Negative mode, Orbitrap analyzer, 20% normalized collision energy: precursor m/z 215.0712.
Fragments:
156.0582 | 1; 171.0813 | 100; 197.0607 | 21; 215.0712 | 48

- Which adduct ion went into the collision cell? [M-H]-
- Monoisotopic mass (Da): 216.0786
- Empirical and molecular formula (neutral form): C13H12O3
- Which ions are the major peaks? 197.0607 C13H9O2-, 171.0813 C12H11O-
- So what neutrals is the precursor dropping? H2O (water) to 197.0607, CO2 (carbon dioxide) to 171.0813
- Which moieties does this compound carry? carboxylic acid, phenol, benzene ring
- Proposed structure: O=C(O)CCc1ccc2ccccc2c1O
